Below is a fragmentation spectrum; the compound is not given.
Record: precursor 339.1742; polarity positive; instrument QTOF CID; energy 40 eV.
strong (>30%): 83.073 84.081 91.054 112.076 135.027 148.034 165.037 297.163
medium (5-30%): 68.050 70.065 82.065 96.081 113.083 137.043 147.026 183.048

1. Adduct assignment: [M+H]+
2. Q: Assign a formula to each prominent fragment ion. 297.163 C15H25N2O2S+, 165.037 C9H9OS+, 137.043 C8H9S+, 135.027 C8H7S+, 112.076 C6H10NO+, 91.054 C7H7+, 84.081 C5H10N+, 83.073 C5H9N+
3. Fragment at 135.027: C8H7S+
4. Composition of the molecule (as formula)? C17H26N2O3S
5. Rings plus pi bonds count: 6
6. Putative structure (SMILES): CC(=O)N1CCC(CN(C)S(=O)(=O)c2ccccc2C(C)C)C1
